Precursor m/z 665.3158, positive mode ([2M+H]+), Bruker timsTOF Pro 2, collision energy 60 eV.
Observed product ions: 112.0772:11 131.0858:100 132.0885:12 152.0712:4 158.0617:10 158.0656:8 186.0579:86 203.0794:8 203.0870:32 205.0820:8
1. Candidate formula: C18H24N2O2S
2. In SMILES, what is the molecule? NC(=O)C1CCCN(C(=O)CSC2CCCc3ccccc32)C1
